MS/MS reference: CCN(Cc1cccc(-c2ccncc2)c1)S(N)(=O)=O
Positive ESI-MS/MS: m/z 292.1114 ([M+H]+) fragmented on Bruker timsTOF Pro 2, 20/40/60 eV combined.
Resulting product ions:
Intense (>30%)	169.0893 / 170.0965 / 213.1393 / 292.1118
Moderate (5-30%)	168.0814 / 197.1080
